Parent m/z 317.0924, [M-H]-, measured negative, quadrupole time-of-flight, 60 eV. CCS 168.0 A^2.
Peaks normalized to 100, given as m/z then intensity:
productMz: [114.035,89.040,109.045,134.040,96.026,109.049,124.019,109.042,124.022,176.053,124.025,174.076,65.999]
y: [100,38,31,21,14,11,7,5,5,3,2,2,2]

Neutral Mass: 318.0991
Precursor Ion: C14H13F4N2O2-
Fragments: 176.053 C7H8F2NO2-, 134.040 C8H5FN-, 114.035 C8H4N-, 109.045 C7H6F-
Formula: C14H14F4N2O2
Rdbe: 7
Groups: amide; lactam; benzene ring; trifluoromethyl; aryl fluoride
Smiles: Fc1ccc(C)c(C(=O)NC2CC(=O)N(CC(F)(F)F)C2)c1
Name: 5-fluoro-2-methyl-N-[5-oxo-1-(2,2,2-trifluoroethyl)pyrrolidin-3-yl]benzamide
